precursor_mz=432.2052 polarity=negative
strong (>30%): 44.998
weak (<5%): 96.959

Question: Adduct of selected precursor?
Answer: [M+HCOO]-
Question: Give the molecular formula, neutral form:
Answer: C20H26FN5O2
Question: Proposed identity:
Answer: 2-{3-[(4-FLUOROPHENYL)METHYL]-2-OXOIMIDAZOLIDIN-1-YL}-N-[(3-METHYL-1-PROPYL-1H-PYRAZOL-4-YL)METHYL]ACETAMIDE
Question: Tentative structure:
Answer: CCCn1cc(CNC(=O)CN2CCN(Cc3ccc(F)cc3)C2=O)c(C)n1
Question: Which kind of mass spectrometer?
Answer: Orbitrap ID-X
Question: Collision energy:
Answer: stepped or merged NCE 15/20/60
